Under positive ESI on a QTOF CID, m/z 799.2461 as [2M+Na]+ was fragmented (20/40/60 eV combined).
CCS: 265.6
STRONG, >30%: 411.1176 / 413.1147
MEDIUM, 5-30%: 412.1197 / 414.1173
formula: C17H20ClF3N4O
